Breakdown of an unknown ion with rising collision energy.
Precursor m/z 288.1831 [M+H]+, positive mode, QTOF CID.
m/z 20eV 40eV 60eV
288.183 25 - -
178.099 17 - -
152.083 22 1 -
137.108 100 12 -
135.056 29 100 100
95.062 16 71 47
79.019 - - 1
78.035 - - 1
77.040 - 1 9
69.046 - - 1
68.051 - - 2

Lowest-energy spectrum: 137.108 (C8H13N2+) on top. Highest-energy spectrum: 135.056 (C7H7N2O+) on top.
{"formula": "C15H21N5O", "smiles": "CC(NC(=O)c1cc2n(n1)CCC2)c1cnn(C(C)C)c1"}
